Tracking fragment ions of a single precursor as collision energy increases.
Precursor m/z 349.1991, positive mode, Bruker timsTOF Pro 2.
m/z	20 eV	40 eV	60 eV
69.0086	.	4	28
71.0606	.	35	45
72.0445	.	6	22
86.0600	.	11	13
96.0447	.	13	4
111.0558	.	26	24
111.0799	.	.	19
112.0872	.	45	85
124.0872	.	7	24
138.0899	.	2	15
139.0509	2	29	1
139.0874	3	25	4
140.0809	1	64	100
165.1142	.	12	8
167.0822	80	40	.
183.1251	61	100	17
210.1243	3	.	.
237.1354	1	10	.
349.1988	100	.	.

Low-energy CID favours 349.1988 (C16H25N6O3+), whereas high-energy CID favours 140.0809 (C6H10N3O+).
{"adduct": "[M+H]+", "formula": "C16H24N6O3", "smiles": "n1[nH]c(C2CN(C(=O)CCCc3nc(CC)no3)CCO2)nc1CC"}
